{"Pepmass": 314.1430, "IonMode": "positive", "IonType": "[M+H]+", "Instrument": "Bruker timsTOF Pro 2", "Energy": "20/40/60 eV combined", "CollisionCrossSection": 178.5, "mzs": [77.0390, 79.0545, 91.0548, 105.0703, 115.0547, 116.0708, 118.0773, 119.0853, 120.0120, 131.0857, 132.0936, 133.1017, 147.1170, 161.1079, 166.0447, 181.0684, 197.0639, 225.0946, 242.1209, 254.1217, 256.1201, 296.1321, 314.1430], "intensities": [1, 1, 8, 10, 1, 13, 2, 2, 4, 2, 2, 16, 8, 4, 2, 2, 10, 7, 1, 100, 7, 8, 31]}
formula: C15H23NO4S
name: N-[2-(4-tert-butylbenzenesulfonyl)ethyl]-2-methoxyacetamide
smiles: COCC(=O)NCCS(=O)(=O)c1ccc(C(C)(C)C)cc1
